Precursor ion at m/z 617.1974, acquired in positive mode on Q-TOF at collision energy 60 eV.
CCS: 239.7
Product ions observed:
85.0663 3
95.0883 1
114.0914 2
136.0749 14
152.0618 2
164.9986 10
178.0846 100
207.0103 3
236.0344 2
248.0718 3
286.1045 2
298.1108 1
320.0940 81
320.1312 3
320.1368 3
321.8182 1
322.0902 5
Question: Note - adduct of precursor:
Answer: [2M+Na]+
Question: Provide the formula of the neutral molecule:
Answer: C14H19NO4S
Question: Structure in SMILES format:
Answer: OC(=O)CCN(CC1CCCO1)C(=O)c1ccc(C)s1
